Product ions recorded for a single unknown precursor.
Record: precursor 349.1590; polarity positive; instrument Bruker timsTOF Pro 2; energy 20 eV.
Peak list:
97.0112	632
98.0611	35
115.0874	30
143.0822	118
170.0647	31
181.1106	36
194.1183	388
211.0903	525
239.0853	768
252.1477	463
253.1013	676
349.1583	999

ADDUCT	[M+H]+
NEUTRAL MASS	348.1508
FORMULA	C18H24N2O3S
SMILES	CCc1ccc(C2COCCN2CC(=O)N(C)Cc2cccs2)o1
